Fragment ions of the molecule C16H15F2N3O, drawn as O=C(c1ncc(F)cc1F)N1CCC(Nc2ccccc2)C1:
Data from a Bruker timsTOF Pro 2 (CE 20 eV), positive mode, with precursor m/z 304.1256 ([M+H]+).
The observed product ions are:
strong (>30%): 304.1260 211.0681
medium (5-30%): 142.0103 276.0942 118.0654
weak (<5%): 258.0841 70.0650 146.0969 159.0367 171.0363
